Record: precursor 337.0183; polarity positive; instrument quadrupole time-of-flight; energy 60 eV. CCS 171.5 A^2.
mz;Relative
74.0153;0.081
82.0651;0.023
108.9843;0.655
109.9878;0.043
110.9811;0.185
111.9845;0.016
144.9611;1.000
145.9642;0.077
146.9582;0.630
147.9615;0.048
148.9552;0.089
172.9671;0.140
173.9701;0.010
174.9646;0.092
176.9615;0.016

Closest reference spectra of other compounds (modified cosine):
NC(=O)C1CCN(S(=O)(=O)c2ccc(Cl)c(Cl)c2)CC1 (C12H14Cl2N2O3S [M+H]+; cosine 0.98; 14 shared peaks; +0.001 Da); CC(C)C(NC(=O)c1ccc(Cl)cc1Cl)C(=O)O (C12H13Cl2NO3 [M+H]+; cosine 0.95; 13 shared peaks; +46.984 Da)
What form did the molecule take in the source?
[M+H]+
Top-ranked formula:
C12H14Cl2N2O3S
Write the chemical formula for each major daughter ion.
144.9611 C6H3Cl2+; 108.9843 C6H2Cl+; 74.0153 C6H2+
Structure, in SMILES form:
CC1CN(S(=O)(=O)c2ccc(Cl)c(Cl)c2)CC1C(N)=O
